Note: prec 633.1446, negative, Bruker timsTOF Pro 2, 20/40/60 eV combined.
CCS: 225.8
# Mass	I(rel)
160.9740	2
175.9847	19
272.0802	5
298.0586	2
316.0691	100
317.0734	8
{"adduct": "[2M-H]-", "formula": "C13H19NO4S2", "precursor_ion": "C26H37N2O8S4-", "fragments": "316.0691 C13H18NO4S2-, 175.9847 C5H6NO2S2-", "groups": "carboxylic acid, sulfonamide, piperidine, thiophene", "smiles": "Cc1ccsc1S(=O)(=O)N1CCC(CCC(=O)O)CC1", "name": "3-{1-[(3-methylthiophen-2-yl)sulfonyl]piperidin-4-yl}propanoic acid"}
